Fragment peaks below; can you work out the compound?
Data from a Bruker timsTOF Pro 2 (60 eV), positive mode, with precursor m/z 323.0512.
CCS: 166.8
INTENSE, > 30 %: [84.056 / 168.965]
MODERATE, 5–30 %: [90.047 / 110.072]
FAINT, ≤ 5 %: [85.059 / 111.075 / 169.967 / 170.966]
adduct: [M+H]+
neutral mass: 322.0429
precursor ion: C13H16BrN4O+
fragments: 168.965 C7H6Br+; 110.072 C5H8N3+; 90.047 C7H6+; 84.056 C3H6N3+
formula: C13H15BrN4O
rdbe: 8
groups: amide, benzene ring, aryl bromide
smiles: CC(NC(=O)Cc1cccc(Br)c1)c1nncn1C
